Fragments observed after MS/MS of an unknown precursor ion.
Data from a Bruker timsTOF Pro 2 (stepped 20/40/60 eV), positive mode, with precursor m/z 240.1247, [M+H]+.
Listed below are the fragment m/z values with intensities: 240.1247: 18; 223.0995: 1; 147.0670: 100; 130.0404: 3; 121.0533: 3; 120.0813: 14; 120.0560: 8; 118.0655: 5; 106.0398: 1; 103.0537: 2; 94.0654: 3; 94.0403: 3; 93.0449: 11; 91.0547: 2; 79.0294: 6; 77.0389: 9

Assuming [M+H]+, subtracting the adduct gives 240.1247 - 1.0073 = 239.1174 Da for the neutral.
Accurate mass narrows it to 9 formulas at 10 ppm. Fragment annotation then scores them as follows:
C13H13N5 +1.4 ppm, 98%
C10H14FN5O -3.4 ppm, 98%
C12H18ClN3 -6.3 ppm, 40%
Tied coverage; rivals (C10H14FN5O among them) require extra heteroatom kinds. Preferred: C13H13N5, +1.4 ppm, RDBE 10.
Interpreting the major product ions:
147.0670 C7H7N4+, loss of C6H7N
130.0404 C7H4N3+, loss of C6H10N2
120.0813 C8H10N+, loss of C5H4N4
120.0560 C6H6N3+, loss of C7H8N2
118.0655 C8H8N+, loss of C5H6N4
94.0403 C4H4N3+, loss of C9H10N2
93.0449 C5H5N2+, loss of C8H9N3
79.0294 C4H3N2+, loss of C9H11N3
77.0389 C6H5+, loss of C7H9N5; phenyl
Matched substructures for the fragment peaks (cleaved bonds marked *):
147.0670 *CCNc1nccnc1C#N
120.0813 *CCNc1ccccc1
120.0560 *CCNc1nccnc1*
118.0655 *CCNc1ccccc1
Hit: 3-{[2-(phenylamino)ethyl]amino}pyrazine-2-carbonitrile, C13H13N5, N#Cc1nccnc1NCCNc1ccccc1
